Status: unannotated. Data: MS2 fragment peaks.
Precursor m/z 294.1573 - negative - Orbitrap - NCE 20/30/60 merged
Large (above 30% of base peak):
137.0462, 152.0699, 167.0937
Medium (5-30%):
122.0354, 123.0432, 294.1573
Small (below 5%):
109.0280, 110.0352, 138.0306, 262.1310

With [M-H]- as the ion type, we get M = 294.1573 + 1.0073 = 295.1646.
Note: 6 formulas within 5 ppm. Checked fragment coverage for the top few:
C13H21N5O3 +0.5 ppm, 100%
C13H29NO2S2 +2.1 ppm, 56%
C8H22ClN9O +3.4 ppm, 2%
C10H22FN5O4 -3.4 ppm, 1%
C12H25NO7 +5.0 ppm, 0%
Since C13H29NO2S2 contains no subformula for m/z 123.0432, and C13H21N5O3 yields C5H5N3O-, the latter is preferred.
Fragment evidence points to C13H21N5O3; deviation +0.5 ppm, 6 rings plus double bonds.
Annotated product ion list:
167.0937 C7H11N4O-, loss of C6H9NO2
152.0699 C6H8N4O-, loss of C7H12NO2
137.0462 C5H5N4O-, loss of C8H15NO2
123.0432 C5H5N3O-, loss of C8H15N2O2
122.0354 C5H4N3O-, loss of C8H16N2O2
Thus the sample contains 1-[4-(dimethylamino)-6-methoxypyrimidin-5-yl]-3-(3-methyloxolan-3-yl)urea (C13H21N5O3), drawn as COc1ncnc(N(C)C)c1NC(=O)NC1(C)CCOC1.
